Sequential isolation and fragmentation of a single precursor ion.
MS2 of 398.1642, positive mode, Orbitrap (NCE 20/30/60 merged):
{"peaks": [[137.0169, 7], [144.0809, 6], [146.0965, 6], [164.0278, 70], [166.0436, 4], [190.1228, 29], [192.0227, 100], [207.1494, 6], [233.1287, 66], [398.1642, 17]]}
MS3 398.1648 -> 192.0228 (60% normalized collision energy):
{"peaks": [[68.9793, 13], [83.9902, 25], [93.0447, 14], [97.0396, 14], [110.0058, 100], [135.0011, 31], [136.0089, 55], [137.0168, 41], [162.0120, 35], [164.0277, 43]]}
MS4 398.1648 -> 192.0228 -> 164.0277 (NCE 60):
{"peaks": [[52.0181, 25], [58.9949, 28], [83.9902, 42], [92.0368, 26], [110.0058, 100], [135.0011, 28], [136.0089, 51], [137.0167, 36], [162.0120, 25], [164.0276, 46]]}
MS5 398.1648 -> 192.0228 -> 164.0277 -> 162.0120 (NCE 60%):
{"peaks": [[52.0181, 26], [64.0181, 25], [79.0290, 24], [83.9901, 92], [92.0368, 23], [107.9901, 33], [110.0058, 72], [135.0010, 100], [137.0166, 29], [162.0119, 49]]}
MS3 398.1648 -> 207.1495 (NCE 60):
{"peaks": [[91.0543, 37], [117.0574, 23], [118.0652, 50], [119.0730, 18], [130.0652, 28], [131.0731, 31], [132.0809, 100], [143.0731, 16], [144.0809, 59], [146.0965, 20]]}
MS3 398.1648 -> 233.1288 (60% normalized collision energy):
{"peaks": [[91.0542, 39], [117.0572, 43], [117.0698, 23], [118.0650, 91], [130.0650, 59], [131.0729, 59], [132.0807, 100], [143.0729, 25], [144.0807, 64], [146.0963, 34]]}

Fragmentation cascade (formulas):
C20H24N5O2S+ -(C12H18N2O)-> C8H6N3OS+ -(CO)-> C7H6N3S+ -(H2)-> C7H4N3S+
C20H24N5O2S+ -(C8H5N3OS)-> C12H19N2O+
C20H24N5O2S+ -(C7H7N3S)-> C13H17N2O2+
ADDUCT	[M+H]+
FORMULA	C20H23N5O2S
SMILES	CNc1c(C(=O)NCCc2ccccc2N2CCOCC2)sc2nccnc12
